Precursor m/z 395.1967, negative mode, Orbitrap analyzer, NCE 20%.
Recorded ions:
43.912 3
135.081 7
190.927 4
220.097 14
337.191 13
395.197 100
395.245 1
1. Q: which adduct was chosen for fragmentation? [M-H]-
2. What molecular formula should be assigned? C23H28N2O4
3. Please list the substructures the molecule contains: amide; benzene ring
4. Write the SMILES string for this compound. CC(C)c1ccccc1OCC(=O)Nc1ccc(C(=O)NCC2CCCO2)cc1
